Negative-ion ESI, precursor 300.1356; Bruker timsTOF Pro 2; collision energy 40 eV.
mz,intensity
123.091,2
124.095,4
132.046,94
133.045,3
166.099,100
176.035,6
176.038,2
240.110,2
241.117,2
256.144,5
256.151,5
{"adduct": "[M-H]-", "neutral_losses": "CO2 (carbon dioxide) to 256.144", "formula": "C16H19N3O3", "name": "2-methyl-5-[1-methyl-3-(propan-2-yl)-1H-pyrazole-5-amido]benzoic acid", "smiles": "Cc1ccc(NC(=O)c2cc(C(C)C)nn2C)cc1C(=O)O"}
